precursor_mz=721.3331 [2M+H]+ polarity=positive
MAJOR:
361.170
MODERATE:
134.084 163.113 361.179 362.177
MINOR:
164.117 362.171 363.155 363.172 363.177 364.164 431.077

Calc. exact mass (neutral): 360.1620. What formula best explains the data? C18H24N4O2S. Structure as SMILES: Cc1ccc(S(=O)(=O)Nc2ccc(N3CCCC3)nc2)cc1N(C)C. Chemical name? 3-(dimethylamino)-4-methyl-N-[6-(pyrrolidin-1-yl)pyridin-3-yl]benzene-1-sulfonamide. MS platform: Bruker timsTOF Pro 2. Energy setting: 20/40/60 eV combined.
